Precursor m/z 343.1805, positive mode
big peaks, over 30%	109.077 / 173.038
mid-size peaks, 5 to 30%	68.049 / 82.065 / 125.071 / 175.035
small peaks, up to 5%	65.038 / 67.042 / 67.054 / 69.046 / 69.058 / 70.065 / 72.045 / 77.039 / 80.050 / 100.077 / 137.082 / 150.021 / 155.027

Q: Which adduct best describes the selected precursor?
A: [M+H]+
Q: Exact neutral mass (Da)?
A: 342.1726
Q: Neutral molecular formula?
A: C15H26N4O3S
Q: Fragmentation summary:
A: 125.071 C6H9N2O+; 109.077 C6H9N2+; 82.065 C5H8N+
Q: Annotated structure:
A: CCN(CC)C(=O)C1CCCN1S(=O)(=O)c1c(C)nn(C)c1C
Q: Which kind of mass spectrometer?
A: Bruker timsTOF Pro 2
Q: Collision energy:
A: 60 eV
Q: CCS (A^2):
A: 174.8
